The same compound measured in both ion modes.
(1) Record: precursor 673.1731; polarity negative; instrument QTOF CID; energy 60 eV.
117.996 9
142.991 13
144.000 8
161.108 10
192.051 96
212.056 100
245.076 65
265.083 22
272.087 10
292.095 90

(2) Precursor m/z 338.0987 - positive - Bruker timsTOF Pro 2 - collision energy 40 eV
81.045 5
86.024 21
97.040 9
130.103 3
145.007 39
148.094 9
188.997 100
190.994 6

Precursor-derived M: 337.0902 from 673.1731 as [2M-H]-, 337.0914 from 338.0987 as [M+H]+.
What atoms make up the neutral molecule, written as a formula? C12H17F2N3O4S
Fragmentation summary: from the [2M-H]- precursor, 245.076 C10H14FN2O2S-, 212.056 C7H12F2NO2S-, 117.996 C3H4NO2S-
Give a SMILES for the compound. CC1CN(S(=O)(=O)c2cnn(CC(=O)O)c2)CC(C)C1(F)F
